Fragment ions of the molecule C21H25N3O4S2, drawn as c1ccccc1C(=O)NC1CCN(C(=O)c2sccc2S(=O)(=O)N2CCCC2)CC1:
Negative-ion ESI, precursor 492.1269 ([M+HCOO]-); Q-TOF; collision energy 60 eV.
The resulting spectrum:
strong (>30%): 82.996 [C4H3S-] 109.010 134.027 [C4H8NO2S-] 146.060 [C9H8NO-] 146.958 [C4H3O2S2-]
medium (5-30%): 108.975 [C5HOS-] 120.044 [C7H6NO-] 311.084
